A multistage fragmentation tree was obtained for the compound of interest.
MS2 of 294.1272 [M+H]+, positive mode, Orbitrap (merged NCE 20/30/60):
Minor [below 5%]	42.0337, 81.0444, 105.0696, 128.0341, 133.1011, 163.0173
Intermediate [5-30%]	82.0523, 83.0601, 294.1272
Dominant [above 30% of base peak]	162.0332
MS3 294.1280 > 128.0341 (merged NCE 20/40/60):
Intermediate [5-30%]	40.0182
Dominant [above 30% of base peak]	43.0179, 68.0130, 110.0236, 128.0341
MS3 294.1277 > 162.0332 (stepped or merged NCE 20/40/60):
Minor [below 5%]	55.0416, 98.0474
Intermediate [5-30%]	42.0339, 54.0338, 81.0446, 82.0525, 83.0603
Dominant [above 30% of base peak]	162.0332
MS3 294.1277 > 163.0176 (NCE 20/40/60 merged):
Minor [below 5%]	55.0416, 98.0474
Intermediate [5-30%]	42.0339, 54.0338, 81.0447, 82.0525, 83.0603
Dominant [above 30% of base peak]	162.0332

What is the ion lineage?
C14H20N3O2S+ -(C10H12)-> C4H8N3O2S+
Determine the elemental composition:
C14H19N3O2S
Suggested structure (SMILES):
N(C(C)c1cc(C)cc(C)c1)S(=O)(=O)c1cn(C)cn1
